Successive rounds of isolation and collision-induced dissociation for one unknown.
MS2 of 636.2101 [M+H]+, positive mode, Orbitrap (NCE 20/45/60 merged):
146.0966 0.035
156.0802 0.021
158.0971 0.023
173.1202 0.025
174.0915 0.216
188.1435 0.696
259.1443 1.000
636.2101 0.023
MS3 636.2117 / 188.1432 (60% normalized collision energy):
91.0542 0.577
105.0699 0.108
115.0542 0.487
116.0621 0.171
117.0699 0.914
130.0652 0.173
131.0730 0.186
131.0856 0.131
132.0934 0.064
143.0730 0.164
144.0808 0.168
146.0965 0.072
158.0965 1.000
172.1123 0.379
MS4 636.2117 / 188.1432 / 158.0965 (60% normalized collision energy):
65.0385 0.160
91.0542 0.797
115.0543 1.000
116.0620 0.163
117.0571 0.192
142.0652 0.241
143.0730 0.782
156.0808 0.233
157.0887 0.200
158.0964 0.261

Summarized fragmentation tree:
C29H33F3N5O6S+, minus C16H15F3N4O6S gives C13H18N+, minus C2H6 gives C11H12N+
Proposed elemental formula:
C29H32F3N5O6S
Which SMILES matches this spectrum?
Cc1cc(N2C(=O)NC(=O)C2(C)C)cc(C)c1CCS(=O)(=O)N1CCC2(CC1)N=C(c1ccc(OC(F)(F)F)cc1)NC2=O
